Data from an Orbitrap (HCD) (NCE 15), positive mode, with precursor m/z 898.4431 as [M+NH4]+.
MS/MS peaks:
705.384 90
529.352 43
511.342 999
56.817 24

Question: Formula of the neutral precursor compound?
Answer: C44H64O18
Question: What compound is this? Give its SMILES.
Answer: CC(=O)OC1CC(C)(C(=O)O)CC2C3=CC(=O)C4C5(C)CCC(OC6OC(C(=O)O)C(O)C(O)C6OC6OC(C(=O)O)C(O)C(O)C6O)C(C)(C)C5CCC4(C)C3(C)CCC12C
Question: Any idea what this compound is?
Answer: 22-Acetoxyglycyrrhizin
Question: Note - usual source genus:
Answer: Glycyrrhiza
